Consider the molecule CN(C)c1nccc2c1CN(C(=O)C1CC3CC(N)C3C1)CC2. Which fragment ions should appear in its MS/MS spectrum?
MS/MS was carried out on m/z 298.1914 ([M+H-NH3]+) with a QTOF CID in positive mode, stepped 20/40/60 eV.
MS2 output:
# >30%
298.1923 [C18H24N3O+]
# 5-30%
77.0402 [C6H5+], 91.0551 [C7H7+], 93.0708 [C7H9+], 118.0658 [C8H8N+], 147.0928 [C9H11N2+], 149.1081 [C9H13N2+], 161.1082 [C10H13N2+], 162.1036 [C9H12N3+], 178.1346 [C10H16N3+], 204.1134 [C11H14N3O+]
# <5%
121.0662 [C8H9O+]
Collision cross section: 172.4
